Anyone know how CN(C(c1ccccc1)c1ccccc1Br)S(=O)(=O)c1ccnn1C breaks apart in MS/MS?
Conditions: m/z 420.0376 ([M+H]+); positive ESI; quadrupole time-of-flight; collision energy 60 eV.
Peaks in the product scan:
```text
[81.0453:43] <C4H5N2+>
[82.0529:77] <C4H6N2+>
[165.0701:897] <C13H9+>
[166.0778:1000] <C13H10+>
[244.9970:24] <C13H10Br+>
```
